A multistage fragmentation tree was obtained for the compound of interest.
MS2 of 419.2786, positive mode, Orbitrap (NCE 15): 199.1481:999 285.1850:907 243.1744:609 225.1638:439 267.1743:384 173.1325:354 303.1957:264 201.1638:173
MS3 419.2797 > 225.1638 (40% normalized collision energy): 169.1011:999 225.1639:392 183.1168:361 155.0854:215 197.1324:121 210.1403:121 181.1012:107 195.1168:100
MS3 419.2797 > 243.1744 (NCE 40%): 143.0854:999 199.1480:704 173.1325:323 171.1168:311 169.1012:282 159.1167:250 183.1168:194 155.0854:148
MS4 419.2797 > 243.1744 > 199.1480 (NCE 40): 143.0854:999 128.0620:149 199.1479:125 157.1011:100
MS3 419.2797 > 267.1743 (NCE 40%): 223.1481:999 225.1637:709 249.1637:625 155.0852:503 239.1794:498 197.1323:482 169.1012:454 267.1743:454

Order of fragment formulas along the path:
C25H39O5+ -(C8H18O5)-> C17H21+
C25H39O5+ -(C8H16O4)-> C17H23O+ -(C2H4O)-> C15H19+
C25H39O5+ -(C6H16O4)-> C19H23O+
adduct: [M+H]+
formula: C25H38O5
name: simvastatin
smiles: CCC(C)(C)C(=O)OC1CC(C)C=C2C=CC(C)C(CCC3CC(O)CC(=O)O3)C21
